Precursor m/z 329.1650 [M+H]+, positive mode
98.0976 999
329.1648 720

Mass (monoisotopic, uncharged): 328.1569. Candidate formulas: C14H24N4O3S (+2.5 ppm), C10H23F2N6O2P (-3.3 ppm), C11H28N4O3S2 (-7.8 ppm), C14H27ClF2N2S (+7.8 ppm); 43 CHNOPSFCl formulas within 10 ppm. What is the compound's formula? C14H24N4O3S. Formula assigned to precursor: C14H25N4O3S+. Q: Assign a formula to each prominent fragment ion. 98.0976 C6H12N+. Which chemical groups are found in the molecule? secondary amine, tertiary amine, sulfonamide, piperidine, piperazine. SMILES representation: O=S(=O)(Cc1ccon1)N1CCN(CC2CCNCC2)CC1. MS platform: Bruker timsTOF Pro 2. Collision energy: 20 eV. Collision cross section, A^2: 169.2.
